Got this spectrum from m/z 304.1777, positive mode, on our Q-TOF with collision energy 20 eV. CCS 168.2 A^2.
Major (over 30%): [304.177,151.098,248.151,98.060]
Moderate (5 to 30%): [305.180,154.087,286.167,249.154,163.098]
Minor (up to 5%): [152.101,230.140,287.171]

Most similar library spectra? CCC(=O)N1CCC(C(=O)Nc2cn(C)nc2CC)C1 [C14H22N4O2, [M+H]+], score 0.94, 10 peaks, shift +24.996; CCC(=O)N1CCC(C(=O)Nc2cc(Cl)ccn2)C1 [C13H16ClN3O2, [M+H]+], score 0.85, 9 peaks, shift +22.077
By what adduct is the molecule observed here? [M+H]+
Formulas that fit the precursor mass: C12H22FN5O3 (-0.8 ppm), C15H21N5O2 (+3.0 ppm), C12H25ClF3N3 (+5.0 ppm), C10H21F4N5O (+7.3 ppm); 15 CHNOPSFCl formulas within 10 ppm
What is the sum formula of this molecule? C15H21N5O2
Annotate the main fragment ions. 286.167 C15H20N5O+, 248.151 C12H18N5O+, 154.087 C8H12NO2+, 151.098 C7H11N4+, 98.060 C5H8NO+
Losses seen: H2O (water) to 286.167
What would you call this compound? N-[1-(2-cyanoethyl)-5-methyl-1H-pyrazol-3-yl]-1-propanoylpyrrolidine-3-carboxamide
Any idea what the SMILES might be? CCC(=O)N1CCC(C(=O)Nc2cc(C)n(CCC#N)n2)C1
